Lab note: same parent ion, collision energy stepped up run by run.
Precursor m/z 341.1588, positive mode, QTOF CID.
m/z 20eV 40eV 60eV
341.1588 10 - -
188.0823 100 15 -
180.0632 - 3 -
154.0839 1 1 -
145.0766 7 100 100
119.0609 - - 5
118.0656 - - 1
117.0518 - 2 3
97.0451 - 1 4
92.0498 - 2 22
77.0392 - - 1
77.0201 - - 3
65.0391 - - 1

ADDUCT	[M+H]+
FORMULA	C16H19F3N4O
SMILES	CC(NC(=O)N1CCCC(C(F)(F)F)C1)c1nc2ccccc2[nH]1
NAME	N-[1-(1H-1,3-benzodiazol-2-yl)ethyl]-3-(trifluoromethyl)piperidine-1-carboxamide
